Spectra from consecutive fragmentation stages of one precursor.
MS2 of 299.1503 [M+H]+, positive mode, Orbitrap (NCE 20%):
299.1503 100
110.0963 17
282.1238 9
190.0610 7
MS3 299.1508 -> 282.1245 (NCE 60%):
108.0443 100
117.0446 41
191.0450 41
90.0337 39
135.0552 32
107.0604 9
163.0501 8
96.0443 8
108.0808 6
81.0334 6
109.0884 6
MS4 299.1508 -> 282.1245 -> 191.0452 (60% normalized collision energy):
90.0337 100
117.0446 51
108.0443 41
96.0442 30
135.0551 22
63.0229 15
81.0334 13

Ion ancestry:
C16H19N4O2+ -(H3N)-> C16H16N3O2+
{"formula": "C16H18N4O2", "smiles": "O=C(NC12CCCC1NCC2)c1coc(-c2ccccn2)n1"}
